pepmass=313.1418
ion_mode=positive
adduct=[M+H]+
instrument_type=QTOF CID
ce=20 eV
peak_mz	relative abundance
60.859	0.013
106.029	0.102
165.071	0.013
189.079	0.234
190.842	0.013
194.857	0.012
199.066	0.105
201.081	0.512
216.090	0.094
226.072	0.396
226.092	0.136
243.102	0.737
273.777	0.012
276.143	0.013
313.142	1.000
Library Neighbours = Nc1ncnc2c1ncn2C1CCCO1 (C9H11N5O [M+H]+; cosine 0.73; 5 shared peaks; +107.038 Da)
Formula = C15H16N6O2
Fragments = 243.102 C11H11N6O+; 189.079 C9H9N4O+; 106.029 C6H4NO+
Smiles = c1cc(C(=O)Nc2cnn(Cc3noc(CCC)n3)c2)ccn1
